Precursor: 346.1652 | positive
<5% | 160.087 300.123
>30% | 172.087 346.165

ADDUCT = [M+H]+
FORMULA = C20H19N5O
SMILES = Cn1nccc1-c1ccc(CNC(=O)Cn2ccc3ccccc32)cn1
INSTRUMENT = Orbitrap ID-X
COLLISION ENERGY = 20% (normalized)
